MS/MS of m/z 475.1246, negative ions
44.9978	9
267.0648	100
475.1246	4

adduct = [M+HCOO]-
neutral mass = 430.1264
candidate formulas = C22H22O9 (0.0 ppm), C18H18F4N4O4 (0.0 ppm), C23H21ClF2N2O2 (+1.0 ppm), C13H24F2N6O4S2 (-1.1 ppm), C12H19F4N8O3P (+2.4 ppm); 127 CHNOPSFCl formulas within 5 ppm
formula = C22H22O9
fragments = 44.9978 CHO2-
class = Isoflavonoids / Isoflavonoid O-glycosides
np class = Shikimates and Phenylpropanoids > Isoflavonoids > Isoflavones
smiles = COc1ccc(-c2coc3cc(OC4OC(CO)C(O)C(O)C4O)ccc3c2=O)cc1
name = Ononin
reported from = Trifolium pratense, Glycyrrhiza uralensis, Cicer arietinum, among others
instrument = Orbitrap ID-X
collision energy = NCE 15%
